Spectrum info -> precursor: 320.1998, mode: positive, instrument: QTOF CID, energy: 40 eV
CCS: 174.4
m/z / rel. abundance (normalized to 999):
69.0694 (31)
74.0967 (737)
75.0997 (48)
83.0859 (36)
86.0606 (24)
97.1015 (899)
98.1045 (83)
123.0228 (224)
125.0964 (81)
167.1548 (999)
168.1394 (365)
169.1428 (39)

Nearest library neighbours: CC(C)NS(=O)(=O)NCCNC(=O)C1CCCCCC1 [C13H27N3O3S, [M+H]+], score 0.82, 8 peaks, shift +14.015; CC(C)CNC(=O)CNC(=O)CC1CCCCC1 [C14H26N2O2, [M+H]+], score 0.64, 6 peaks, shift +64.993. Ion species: [M+H]+. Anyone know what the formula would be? C14H29N3O3S. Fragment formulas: 167.1548 C10H19N2+, 97.1015 C7H13+, 74.0967 C4H12N+. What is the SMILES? CCN(CC)S(=O)(=O)NCCNC(=O)CC1CCCCC1.
